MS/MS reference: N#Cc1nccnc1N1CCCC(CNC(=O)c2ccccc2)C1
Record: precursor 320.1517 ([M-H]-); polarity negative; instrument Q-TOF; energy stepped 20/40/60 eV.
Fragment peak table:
119.035 5 C5H3N4-
132.045 2 C8H6NO-
159.067 14 C8H7N4-
187.099 100 C10H11N4-
320.155 2
CCS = 182.1
